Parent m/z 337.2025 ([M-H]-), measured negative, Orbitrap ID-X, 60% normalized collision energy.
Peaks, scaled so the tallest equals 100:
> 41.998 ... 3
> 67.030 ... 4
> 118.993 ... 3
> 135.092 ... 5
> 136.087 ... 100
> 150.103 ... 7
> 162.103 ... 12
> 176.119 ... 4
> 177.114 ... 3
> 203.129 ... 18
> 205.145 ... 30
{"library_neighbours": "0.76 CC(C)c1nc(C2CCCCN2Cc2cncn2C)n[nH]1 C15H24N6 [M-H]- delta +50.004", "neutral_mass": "338.2107", "formula": "C20H26N4O", "fragments": "205.145 C11H17N4-, 203.129 C11H15N4-, 136.087 C7H10N3-", "smiles": "CC(C)c1nccc(NC2CCN(C(=O)CCc3ccccc3)C2)n1"}
